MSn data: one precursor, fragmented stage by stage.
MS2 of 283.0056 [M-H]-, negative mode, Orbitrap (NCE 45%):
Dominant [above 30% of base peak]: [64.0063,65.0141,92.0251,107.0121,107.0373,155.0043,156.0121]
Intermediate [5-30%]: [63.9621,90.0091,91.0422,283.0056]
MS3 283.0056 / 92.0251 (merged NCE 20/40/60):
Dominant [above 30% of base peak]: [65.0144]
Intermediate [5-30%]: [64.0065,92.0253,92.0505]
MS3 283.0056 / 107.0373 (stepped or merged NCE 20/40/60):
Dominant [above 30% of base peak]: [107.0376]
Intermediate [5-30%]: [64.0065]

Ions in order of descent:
C10H8ClN4O2S-, minus C6H6ClNO2S gives C4H2N3-
{"formula": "C10H9ClN4O2S", "smiles": "Nc1ccc(S(=O)(=O)Nc2cncc(Cl)n2)cc1", "name": "Sulfaclozine"}
